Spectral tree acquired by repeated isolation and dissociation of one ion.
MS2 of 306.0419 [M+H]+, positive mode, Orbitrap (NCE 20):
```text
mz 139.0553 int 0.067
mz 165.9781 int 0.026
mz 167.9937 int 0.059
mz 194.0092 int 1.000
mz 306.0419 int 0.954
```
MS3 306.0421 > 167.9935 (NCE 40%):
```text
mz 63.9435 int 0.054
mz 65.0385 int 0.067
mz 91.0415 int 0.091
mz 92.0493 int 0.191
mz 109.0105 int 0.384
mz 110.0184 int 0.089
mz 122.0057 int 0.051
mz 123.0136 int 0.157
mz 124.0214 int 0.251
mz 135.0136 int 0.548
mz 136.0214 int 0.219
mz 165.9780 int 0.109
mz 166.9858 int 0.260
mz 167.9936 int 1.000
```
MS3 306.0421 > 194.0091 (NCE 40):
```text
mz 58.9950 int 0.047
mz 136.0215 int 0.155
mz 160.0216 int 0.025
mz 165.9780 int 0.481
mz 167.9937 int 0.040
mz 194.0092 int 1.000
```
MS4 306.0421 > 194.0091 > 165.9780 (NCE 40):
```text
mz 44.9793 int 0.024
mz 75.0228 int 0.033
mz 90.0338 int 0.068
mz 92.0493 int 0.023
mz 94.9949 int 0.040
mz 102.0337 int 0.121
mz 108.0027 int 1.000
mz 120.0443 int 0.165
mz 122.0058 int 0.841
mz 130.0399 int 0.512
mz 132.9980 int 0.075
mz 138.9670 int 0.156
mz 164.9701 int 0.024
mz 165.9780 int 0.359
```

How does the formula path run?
C15H13FNOS2+ -(C8H7FO)-> C7H6NS2+
C15H13FNOS2+ -(C6H5FO)-> C9H8NS2+ -(C2H4)-> C7H4NS2+
1. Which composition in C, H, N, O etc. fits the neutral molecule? C15H12FNOS2
2. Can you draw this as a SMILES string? c1cccc2nc(SCCOc3ccccc3F)sc12
